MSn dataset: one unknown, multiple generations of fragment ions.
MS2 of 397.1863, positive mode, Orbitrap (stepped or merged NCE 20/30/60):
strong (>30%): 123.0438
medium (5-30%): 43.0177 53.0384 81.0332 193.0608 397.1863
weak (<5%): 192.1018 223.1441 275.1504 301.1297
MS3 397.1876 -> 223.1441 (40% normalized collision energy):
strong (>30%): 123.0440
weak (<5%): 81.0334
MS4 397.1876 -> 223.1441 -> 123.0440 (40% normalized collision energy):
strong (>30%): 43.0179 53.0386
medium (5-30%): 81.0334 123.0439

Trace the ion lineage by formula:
C21H25N4O4+ -(C9H6N2O2)-> C12H19N2O2+ -(C5H12N2)-> C7H7O2+
Question: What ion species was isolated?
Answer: [M+H]+
Question: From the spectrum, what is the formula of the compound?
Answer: C21H24N4O4
Question: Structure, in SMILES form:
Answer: Cc1ccc(-c2cc(C(=O)N(C)C3CCN(C(=O)c4cc(C)oc4C)C3)[nH]n2)o1
